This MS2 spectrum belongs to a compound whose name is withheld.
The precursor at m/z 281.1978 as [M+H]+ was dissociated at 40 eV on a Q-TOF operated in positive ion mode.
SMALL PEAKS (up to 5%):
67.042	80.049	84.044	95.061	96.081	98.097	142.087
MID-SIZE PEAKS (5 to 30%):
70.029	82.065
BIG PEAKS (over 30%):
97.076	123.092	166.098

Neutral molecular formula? C14H24N4O2. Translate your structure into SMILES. Cc1c(C(C)NC(=O)N2CC(C)OC(C)C2)cnn1C.
